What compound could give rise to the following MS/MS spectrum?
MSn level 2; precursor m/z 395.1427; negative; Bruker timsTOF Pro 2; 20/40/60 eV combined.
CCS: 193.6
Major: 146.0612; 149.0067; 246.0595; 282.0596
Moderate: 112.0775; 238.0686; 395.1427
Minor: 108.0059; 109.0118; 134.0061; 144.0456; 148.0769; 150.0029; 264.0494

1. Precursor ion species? [M-H]-
2. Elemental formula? C22H24N2O3S
3. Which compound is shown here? N-[(1S,2R)-2-hydroxy-2,3-dihydro-1H-inden-1-yl]-2-{[2-oxo-2-(pyrrolidin-1-yl)ethyl]sulfanyl}benzamide
4. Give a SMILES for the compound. O=C(NC1c2ccccc2CC1O)c1ccccc1SCC(=O)N1CCCC1
